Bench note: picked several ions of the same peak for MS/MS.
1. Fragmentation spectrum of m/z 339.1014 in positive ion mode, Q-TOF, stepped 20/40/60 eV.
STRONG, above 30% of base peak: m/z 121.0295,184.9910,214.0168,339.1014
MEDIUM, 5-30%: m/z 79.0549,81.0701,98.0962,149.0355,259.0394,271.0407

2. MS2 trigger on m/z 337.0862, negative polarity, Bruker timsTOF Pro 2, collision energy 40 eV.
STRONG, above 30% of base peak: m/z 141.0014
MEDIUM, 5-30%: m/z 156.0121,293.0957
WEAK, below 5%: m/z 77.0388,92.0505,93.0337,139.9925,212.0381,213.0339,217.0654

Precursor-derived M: 338.0941 from 339.1014 as [M+H]+; 338.0935 from 337.0862 as [M-H]-.
Question: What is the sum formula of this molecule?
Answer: C15H18N2O5S
Question: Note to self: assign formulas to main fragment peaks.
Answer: from the [M-H]- precursor, 293.0957 C14H17N2O3S-; 156.0121 C6H6NO2S-; 141.0014 C6H5O2S-; 139.9925 C6H4O2S-; 77.0388 C6H5-
Question: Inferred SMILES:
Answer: O=C(O)c1ccc(S(=O)(=O)NCC(=O)N2CCC3CC3C2)cc1
Question: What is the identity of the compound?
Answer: 4-[(2-{3-azabicyclo[4.1.0]heptan-3-yl}-2-oxoethyl)sulfamoyl]benzoic acid
